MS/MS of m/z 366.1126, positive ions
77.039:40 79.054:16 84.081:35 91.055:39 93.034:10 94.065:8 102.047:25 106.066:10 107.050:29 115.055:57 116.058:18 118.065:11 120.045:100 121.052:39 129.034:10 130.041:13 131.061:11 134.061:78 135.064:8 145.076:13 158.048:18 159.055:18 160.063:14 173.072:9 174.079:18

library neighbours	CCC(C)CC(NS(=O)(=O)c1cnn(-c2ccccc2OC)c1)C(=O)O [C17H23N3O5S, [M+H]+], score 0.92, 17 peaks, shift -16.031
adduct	[M+H]+
candidate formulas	C22H17F2NS (+0.9 ppm), C16H19N3O5S (+2.1 ppm), C18H21Cl2N3O (-2.3 ppm), C21H16FNO4 (-2.8 ppm), C20H19N3S2 (+9.0 ppm); 108 CHNOPSFCl formulas within 10 ppm
formula	C16H19N3O5S
fragments	174.079 C10H10N2O+, 107.050 C7H7O+, 91.055 C7H7+, 84.081 C5H10N+, 77.039 C6H5+
smiles	C1CCN(S(=O)(=O)c2cnn(-c3ccccc3OC)c2)C(C(=O)O)C1
instrument	Bruker timsTOF Pro 2
collision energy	60 eV
ccs	183.8
